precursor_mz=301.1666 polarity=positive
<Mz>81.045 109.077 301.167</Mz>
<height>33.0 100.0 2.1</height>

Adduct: [M+H]+
Neutral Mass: 300.1586
Formula: C16H20N4O2
Groups: methoxy, benzene ring, pyrazole
Smiles: CCn1cc(CNc2nc3cc(CCOC)ccc3o2)cn1
Instrument: Bruker timsTOF Pro 2
Collision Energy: 20/40/60 eV combined
Ccs: 175.3
